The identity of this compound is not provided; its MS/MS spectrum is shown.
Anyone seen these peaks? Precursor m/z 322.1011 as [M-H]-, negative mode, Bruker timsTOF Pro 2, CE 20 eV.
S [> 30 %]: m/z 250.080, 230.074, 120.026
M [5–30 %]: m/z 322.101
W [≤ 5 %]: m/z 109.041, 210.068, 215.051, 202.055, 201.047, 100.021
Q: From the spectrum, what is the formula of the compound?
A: C15H15F2N3O3
Q: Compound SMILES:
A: Cn1cc(C(=O)N(CCC(=O)O)Cc2cccc(F)c2F)cn1
